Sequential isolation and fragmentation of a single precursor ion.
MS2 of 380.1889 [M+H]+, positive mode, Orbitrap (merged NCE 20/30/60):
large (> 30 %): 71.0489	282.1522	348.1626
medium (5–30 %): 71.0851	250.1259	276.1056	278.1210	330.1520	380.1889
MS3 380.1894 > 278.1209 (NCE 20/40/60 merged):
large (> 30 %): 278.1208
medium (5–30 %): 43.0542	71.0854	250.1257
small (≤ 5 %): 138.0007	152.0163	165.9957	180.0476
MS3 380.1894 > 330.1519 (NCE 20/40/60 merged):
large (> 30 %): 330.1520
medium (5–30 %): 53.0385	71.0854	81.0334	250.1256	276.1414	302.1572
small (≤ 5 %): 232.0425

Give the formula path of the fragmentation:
C20H30NO4S+ -(C5H10O2)-> C15H20NO2S+
C20H30NO4S+ -(CH6O2)-> C19H24NO2S+
- Suggest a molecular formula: C20H29NO4S
- What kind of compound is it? Thiophene carboxylic acids and derivatives
- What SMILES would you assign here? C1CC(C(C)(C)CC)Cc2sc(NC(=O)C3CCCO3)c(C(=O)OC)c21
